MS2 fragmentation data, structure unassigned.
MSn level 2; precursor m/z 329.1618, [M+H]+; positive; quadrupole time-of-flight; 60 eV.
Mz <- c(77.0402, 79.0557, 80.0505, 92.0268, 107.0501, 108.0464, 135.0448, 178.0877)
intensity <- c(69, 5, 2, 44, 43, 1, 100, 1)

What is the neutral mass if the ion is [M+H]+? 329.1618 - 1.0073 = 328.1545 Da.
Accurate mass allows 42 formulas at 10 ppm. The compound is C17H20N4O3 (+3.0 ppm, 10 rings plus double bonds).
Diagnostic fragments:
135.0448 C8H7O2+, loss of C9H14N4O; methylenedioxybenzyl or methoxybenzoyl
107.0501 C7H7O+, loss of C10H14N4O2
79.0557 C6H7+, loss of C11H14N4O3
77.0402 C6H5+, loss of C11H16N4O3; phenyl
Pieces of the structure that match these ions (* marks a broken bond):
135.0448 *C(=O)c1ccc(OC)cc1
107.0501 *c1ccc(OC)cc1
79.0557 *c1ccc(*)cc1
77.0402 *c1ccc(*)cc1
Match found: C17H20N4O3 / CCc1ncncc1C(=O)NCCNC(=O)c1ccc(OC)cc1
